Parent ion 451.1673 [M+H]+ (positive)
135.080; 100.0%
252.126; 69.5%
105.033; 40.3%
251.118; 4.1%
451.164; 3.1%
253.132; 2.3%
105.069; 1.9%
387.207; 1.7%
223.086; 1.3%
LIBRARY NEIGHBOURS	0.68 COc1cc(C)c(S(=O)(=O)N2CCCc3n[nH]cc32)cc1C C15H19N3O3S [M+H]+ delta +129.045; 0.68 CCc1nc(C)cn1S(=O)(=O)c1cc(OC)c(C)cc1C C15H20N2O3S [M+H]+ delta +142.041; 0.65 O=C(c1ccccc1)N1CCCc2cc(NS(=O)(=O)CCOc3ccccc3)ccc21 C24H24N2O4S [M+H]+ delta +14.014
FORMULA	C25H26N2O4S
FRAGMENTS	251.118 C16H15N2O+, 135.080 C9H11O+, 105.033 C7H5O+
DIAGNOSTIC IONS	105.033 = benzoyl
SMILES	COc1ccc(CCS(=O)(=O)Nc2ccc3c(c2)N(C(=O)c2ccccc2)CCC3)cc1
INSTRUMENT	Orbitrap ID-X
COLLISION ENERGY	NCE 30
